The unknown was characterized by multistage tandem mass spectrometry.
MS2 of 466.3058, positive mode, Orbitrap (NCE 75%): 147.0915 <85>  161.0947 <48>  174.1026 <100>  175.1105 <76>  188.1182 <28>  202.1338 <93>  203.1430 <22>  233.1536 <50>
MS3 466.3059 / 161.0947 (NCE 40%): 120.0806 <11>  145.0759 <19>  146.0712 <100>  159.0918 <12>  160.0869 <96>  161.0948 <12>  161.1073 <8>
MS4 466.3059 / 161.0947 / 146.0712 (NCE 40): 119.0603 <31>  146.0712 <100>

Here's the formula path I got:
C28H40N3O3+, minus C19H29O3 gives C9H11N3+, minus CH3 gives C8H8N3+
1. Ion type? [M+H]+
2. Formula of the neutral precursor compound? C28H39N3O3
3. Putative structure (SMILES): Cc1cc2nc(NCCCO)n(CC(=O)c3cc(C(C)(C)C)c(O)c(C(C)(C)C)c3)c2cc1C
